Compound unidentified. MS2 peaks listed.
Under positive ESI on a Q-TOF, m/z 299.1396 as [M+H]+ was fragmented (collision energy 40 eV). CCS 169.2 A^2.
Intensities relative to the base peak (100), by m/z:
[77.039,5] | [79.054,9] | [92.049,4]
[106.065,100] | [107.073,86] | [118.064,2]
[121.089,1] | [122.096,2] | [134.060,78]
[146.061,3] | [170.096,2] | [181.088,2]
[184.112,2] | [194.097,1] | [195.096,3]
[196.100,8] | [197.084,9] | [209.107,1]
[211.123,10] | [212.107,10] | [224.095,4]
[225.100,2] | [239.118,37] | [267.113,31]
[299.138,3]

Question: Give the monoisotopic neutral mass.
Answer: 298.1317
Question: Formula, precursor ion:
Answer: C17H19N2O3+
Question: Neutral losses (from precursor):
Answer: CH4O (methanol) to 267.113
Question: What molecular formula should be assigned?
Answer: C17H18N2O3
Question: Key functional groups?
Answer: ester, amide, methoxy, benzene ring, pyridine
Question: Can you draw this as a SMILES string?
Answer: COC(=O)c1cc(NC(=O)Cc2ccc(C)nc2)ccc1C
